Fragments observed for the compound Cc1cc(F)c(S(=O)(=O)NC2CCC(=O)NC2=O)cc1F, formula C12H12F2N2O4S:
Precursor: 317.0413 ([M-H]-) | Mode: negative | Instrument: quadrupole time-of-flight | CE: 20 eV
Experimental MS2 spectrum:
strong (>30%): 190.9981 [C7H5F2O2S-] 317.0414 [C12H11F2N2O4S-]
medium (5-30%): 127.0366 [C7H5F2-] 206.0091 [C7H6F2NO2S-] 206.0620 290.0303 [C11H10F2NO4S-] 297.0354 [C12H10FN2O4S-]
weak (<5%): 199.0229 [C9H8FO2S-] 233.0715 246.0412 [C10H10F2NO2S-]
CCS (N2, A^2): 164.3
